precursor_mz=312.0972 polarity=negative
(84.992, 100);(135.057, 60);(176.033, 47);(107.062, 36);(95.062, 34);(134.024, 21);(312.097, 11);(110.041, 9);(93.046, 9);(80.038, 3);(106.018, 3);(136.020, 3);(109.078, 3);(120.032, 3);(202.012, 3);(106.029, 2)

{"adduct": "[M-H]-", "candidate_formulas": "C7H14F3N9S (-0.1 ppm), C14H14F3N3O2 (+2.1 ppm), C13H19ClF3NO2 (-3.7 ppm); 47 CHNOPSFCl formulas within 10 ppm", "formula": "C14H14F3N3O2", "smiles": "CCc1nccn1CC(=O)Nc1ccc(OC(F)(F)F)cc1", "name": "2-(2-ethyl-1H-imidazol-1-yl)-N-[4-(trifluoromethoxy)phenyl]acetamide", "instrument": "Bruker timsTOF Pro 2", "collision_energy": "40 eV", "ccs": "170.1"}
